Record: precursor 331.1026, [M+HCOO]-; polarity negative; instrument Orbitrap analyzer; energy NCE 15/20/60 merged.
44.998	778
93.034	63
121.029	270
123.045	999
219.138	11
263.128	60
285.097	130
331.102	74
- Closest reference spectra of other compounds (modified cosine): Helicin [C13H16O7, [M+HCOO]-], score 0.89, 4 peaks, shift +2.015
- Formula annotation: C13H18O7
- Major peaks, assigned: 123.045 C7H7O2-; 121.029 C7H5O2-; 44.998 CHO2-
- Equivalents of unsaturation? 5
- How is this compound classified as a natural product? Shikimates and Phenylpropanoids > Phenolic acids (C6-C1)
- Identify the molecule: salicin
- Predicted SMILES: OCc1ccccc1OC1OC(CO)C(O)C(O)C1O
- Occurs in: Salix alba, Salix myrsinifolia, Salix caprea and 37 more
